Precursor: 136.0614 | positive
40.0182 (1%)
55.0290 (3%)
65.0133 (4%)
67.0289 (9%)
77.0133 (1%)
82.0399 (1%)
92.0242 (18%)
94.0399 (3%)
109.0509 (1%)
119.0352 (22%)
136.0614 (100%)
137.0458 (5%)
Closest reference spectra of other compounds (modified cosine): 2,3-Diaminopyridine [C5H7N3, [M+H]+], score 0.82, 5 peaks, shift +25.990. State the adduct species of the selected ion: [M+H]+. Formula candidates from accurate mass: C5H5N5 (-2.8 ppm). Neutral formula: C5H5N5. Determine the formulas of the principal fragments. 119.0352 C5H3N4+. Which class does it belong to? Imidazopyrimidines / Purines and purine derivatives. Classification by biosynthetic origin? Alkaloids > Pseudoalkaloids. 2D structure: [nH]1cnc2ncnc(N)c12. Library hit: adenine. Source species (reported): Homo sapiens, Escherichia coli, Caenorhabditis elegans and others. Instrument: Orbitrap ID-X. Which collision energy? NCE 20/60 merged.
